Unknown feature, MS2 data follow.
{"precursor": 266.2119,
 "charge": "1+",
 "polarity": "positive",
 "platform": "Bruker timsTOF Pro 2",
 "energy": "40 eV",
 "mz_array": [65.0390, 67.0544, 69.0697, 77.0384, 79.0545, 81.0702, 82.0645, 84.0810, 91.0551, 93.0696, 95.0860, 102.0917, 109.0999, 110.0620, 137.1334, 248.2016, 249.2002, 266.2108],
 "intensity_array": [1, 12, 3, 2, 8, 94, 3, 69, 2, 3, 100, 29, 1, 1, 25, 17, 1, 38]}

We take [M+H]+, so the intact neutral weighs 266.2119 - 1.0073 = 265.2046 Da.
5 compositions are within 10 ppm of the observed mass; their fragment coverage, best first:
C16H27NO2 +1.7 ppm, 99%
C9H24FN7O +7.5 ppm, 32%
C9H27N7S -0.9 ppm, 28%
m/z 137.1334 -> C10H17+ (from C16H27NO2); no match within C9H24FN7O.
Most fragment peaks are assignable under C16H27NO2, so it is kept (+1.7 ppm, RDBE 4).
Interpretation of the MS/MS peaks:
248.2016 C16H26NO+, loss of water (H2O)
137.1334 C10H17+, loss of C6H11NO2
102.0917 C5H12NO+, loss of C11H16O
95.0860 C7H11+, loss of C9H17NO2
84.0810 C5H10N+, loss of C11H18O2
81.0702 C6H9+, loss of C10H19NO2
67.0544 C5H7+, loss of C11H21NO2
Formula C16H27NO2 - structure CC1CN(C(=O)C2CCC3CCCCC3C2)CC1O.
